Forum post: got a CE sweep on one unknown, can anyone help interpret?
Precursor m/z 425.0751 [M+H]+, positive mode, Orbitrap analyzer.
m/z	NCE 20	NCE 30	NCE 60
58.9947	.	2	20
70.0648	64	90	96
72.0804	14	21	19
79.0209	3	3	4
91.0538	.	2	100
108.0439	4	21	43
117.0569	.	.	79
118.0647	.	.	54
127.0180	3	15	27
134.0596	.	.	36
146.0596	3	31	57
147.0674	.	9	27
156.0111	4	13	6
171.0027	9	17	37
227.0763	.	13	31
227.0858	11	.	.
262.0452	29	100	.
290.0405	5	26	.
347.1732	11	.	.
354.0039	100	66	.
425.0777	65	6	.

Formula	C19H21ClN2O3S2
Smiles	CC(Sc1ccc(Cl)cc1)C(=O)Nc1ccc(S(=O)(=O)N2CCCC2)cc1
